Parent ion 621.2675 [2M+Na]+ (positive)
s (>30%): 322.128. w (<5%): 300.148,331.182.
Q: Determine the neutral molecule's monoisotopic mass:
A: 299.1382
Q: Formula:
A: C15H17N5O2
Q: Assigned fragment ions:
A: 322.128 C15H17N5NaO2+
Q: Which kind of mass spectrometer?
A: Bruker timsTOF Pro 2
Q: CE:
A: 40 eV
Q: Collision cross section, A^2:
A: 241.1
